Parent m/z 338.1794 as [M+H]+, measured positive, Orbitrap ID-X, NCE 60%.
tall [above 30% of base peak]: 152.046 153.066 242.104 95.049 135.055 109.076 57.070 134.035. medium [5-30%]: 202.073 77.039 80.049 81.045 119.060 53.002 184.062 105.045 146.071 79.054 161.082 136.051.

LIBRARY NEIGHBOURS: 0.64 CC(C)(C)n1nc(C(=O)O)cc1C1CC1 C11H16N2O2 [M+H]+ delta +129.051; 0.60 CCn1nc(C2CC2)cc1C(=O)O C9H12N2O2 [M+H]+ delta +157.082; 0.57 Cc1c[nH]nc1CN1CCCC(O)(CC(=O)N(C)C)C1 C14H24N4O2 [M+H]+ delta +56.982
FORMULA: C16H21F2N5O
PRECURSOR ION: C16H22F2N5O+
SMILES: Cc1[nH]nc(C(F)F)c1NC(=O)c1cc(C2CC2)n(C(C)(C)C)n1
